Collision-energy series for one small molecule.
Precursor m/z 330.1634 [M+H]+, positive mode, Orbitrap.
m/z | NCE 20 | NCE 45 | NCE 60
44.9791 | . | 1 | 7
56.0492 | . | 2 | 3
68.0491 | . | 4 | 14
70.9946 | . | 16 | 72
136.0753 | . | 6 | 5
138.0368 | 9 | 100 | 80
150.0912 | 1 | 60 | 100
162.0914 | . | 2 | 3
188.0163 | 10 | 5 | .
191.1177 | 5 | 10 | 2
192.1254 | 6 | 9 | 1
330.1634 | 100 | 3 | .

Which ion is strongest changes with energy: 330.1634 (C18H24N3OS+) at the low end, 150.0912 (C9H12NO+) at the high end.
Q: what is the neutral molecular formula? C18H23N3OS. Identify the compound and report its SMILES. COc1cccc(N2CCN(Cc3csc(C4CC4)n3)CC2)c1.
